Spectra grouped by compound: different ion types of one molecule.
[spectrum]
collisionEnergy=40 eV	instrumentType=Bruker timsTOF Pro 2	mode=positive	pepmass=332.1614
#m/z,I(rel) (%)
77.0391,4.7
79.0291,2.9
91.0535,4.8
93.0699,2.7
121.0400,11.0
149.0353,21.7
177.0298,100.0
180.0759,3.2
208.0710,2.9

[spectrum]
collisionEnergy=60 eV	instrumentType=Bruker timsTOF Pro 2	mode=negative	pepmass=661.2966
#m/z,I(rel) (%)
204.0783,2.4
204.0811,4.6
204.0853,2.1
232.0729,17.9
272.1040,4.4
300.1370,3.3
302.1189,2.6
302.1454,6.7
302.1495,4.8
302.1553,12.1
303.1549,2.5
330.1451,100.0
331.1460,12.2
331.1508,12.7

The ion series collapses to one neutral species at 331.1541 from 332.1614 as [M+H]+; 331.1519 from 661.2966 as [2M-H]-.
Question: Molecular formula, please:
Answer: C17H21N3O4
Question: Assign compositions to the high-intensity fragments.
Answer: from the [M+H]+ precursor, 177.0298 C8H5N2O3+; 149.0353 C7H5N2O2+; 121.0400 C6H5N2O+; 91.0535 C7H7+; 77.0391 C6H5+
Question: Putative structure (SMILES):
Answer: COC1CC(N(C)C(=O)c2cnc3c(c2)NC(=O)CO3)C12CCC2
Question: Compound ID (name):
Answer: N-{3-methoxyspiro[3.3]heptan-1-yl}-N-methyl-2-oxo-1H,2H,3H-pyrido[2,3-b][1,4]oxazine-7-carboxamide
